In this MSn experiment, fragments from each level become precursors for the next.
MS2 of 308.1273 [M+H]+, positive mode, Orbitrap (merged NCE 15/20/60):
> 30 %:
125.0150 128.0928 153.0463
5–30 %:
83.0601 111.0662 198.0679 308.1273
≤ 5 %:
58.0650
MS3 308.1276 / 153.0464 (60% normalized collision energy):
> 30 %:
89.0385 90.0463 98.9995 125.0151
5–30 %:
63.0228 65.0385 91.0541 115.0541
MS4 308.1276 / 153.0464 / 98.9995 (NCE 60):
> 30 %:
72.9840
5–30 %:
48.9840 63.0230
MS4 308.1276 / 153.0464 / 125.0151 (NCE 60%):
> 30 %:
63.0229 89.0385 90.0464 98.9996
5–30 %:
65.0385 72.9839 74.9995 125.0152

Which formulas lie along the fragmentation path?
C14H19ClN5O+, minus C5H9N5O gives C9H10Cl+, minus C4H6 gives C5H4Cl+
C14H19ClN5O+, minus C5H9N5O gives C9H10Cl+, minus C2H4 gives C7H6Cl+
formula	C14H18ClN5O
smiles	C(C)(C)(NC(=O)C(C)Cc1ccccc1Cl)c1nn[nH]n1
